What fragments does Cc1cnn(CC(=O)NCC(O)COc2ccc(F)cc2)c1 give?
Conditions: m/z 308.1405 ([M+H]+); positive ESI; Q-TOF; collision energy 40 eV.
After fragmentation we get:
68.0498 2
77.0381 5
83.0607 4
95.0288 4
95.0607 100
103.0545 29
109.0450 7
123.0612 19
125.0404 3
133.0454 11
141.0664 4
151.0555 14
CCS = 169.7
